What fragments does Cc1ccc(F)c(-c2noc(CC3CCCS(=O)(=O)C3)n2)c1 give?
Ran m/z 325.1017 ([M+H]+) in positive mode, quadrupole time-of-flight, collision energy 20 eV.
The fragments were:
147.0482;41% <C6H11O2S+> | 151.0676;9% <C8H8FN2+> | 175.0431;100% | 325.1018;32% <C15H18FN2O3S+>
